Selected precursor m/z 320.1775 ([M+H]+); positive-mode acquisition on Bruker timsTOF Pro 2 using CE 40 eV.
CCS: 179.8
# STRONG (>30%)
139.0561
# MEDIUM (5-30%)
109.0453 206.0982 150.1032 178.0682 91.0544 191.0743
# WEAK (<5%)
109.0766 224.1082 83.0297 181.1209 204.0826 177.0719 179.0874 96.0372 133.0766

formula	C17H22FN3O2
diagnostic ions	109.0453 = fluorobenzyl; 91.0544 = benzyl/tropylium
name	(2R,3S)-2-(1,3-dimethyl-1H-pyrazol-4-yl)-N-[(3-fluoro-5-methoxyphenyl)methyl]oxolan-3-amine
smiles	COc1cc(F)cc(CNC2CCOC2c2cn(C)nc2C)c1
